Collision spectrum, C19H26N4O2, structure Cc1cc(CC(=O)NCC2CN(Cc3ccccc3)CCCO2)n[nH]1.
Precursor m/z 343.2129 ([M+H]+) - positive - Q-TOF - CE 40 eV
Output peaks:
-----
	(91.055;100) C7H7+
	(95.061;12) C5H7N2+
	(112.076;3) C6H10NO+
	(114.092;5) C6H12NO+
	(123.056;18) C6H7N2O+
	(131.119;2) C6H15N2O+
	(134.097;7) C9H12N+
	(148.113;4) C10H14N+
	(185.108;10) C12H13N2+
	(196.109;3) C9H14N3O2+
	(204.139;23) C13H18NO+
	(213.104;9) C13H13N2O+
	(221.165;7) C13H21N2O+
-----
